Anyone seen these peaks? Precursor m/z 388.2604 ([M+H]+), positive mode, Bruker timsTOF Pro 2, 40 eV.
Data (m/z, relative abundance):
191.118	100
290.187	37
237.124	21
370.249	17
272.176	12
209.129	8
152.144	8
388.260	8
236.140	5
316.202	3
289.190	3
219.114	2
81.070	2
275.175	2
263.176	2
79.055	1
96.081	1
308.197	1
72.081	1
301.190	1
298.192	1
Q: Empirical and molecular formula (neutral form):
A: C22H33N3O3
Q: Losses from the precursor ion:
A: H2O (water) to 370.249
Q: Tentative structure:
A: CC1CN(c2ccnc(C(=O)N3CC(C)(C)OC4(CCCC4)C3)c2)CC(C)O1
Q: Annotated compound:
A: 9-[4-(2,6-dimethylmorpholin-4-yl)pyridine-2-carbonyl]-7,7-dimethyl-6-oxa-9-azaspiro[4.5]decane
